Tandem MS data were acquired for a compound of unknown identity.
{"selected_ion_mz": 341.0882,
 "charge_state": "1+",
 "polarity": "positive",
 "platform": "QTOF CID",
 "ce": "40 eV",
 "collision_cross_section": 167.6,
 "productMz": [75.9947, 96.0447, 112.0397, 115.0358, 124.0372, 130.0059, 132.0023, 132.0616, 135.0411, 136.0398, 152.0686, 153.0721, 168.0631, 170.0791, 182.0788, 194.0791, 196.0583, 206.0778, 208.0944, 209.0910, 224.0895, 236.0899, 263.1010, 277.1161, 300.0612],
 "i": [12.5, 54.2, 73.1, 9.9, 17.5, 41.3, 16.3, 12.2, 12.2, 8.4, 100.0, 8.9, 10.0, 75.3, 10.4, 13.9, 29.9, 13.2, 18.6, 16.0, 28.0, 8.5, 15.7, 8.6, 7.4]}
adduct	[M+H]+
formula	C13H16ClF3N2O3
smiles	OC1(C(F)(F)F)CCCN(C(=O)CCc2c(C)noc2Cl)C1
